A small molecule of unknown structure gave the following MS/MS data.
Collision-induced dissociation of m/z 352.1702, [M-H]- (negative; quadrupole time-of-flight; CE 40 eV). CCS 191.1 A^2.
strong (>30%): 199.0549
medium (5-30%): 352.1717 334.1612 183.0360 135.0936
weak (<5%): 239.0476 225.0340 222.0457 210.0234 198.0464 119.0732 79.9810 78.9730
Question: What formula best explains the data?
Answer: C17H27N3O3S
Question: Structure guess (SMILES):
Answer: Cc1cc(S(N)(=O)=O)cc(NC(=O)CN(C)C2CCCCC2)c1C
